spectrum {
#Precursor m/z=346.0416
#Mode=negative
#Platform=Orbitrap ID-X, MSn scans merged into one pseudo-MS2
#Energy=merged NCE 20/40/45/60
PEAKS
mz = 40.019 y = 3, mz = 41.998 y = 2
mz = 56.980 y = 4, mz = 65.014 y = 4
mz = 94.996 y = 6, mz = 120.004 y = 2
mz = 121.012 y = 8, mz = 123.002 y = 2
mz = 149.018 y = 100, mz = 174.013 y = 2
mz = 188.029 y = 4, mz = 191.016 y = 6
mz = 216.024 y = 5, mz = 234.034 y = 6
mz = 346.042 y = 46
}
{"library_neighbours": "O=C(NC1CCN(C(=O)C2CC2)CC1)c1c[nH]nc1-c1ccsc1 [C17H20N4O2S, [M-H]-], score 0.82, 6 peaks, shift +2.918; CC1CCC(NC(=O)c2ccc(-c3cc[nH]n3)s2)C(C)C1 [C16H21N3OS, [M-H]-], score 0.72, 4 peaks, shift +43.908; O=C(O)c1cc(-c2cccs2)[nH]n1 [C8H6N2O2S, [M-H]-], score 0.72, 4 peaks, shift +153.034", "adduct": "[M-H]-", "formula": "C16H14ClN3O2S", "smiles": "O=C(NCC(O)c1cccc(Cl)c1)c1cn[nH]c1-c1ccsc1"}
